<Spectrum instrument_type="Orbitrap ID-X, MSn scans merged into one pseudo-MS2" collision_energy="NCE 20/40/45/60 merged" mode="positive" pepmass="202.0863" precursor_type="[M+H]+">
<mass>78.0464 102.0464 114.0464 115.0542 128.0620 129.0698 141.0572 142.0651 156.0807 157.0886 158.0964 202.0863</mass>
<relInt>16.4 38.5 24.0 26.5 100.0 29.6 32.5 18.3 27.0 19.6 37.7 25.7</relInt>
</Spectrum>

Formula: C12H11NO2
Smiles: Cc1ccc2cc(C(=O)O)c(C)nc2c1
